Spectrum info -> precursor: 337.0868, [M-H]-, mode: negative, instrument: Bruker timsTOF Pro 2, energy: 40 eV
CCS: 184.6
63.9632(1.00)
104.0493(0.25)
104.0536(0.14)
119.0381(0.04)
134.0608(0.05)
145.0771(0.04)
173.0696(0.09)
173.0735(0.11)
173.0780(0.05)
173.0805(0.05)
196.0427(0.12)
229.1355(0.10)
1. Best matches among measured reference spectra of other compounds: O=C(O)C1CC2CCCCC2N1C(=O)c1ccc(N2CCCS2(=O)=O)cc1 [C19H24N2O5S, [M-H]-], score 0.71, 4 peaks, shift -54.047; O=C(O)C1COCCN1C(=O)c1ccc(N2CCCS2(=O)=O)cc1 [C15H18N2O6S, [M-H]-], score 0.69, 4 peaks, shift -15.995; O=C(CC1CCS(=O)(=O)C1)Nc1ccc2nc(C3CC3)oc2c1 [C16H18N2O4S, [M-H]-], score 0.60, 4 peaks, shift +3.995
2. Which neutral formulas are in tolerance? C15H18N2O5S (+1.3 ppm), C12H16F2N2O7 (+4.5 ppm), C9H18ClF3N4O4 (-8.3 ppm), C15H25Cl2O2P (-8.4 ppm), C12H19ClF4O4 (+9.7 ppm); 95 CHNOPSFCl formulas within 10 ppm
3. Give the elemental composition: C15H18N2O5S
4. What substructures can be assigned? carboxylic acid, amide, aniline nitrogen, sulfonamide, benzene ring, pyrrolidine
5. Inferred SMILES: O=C(O)C1CCCN1C(=O)c1ccc(N2CCCS2(=O)=O)cc1
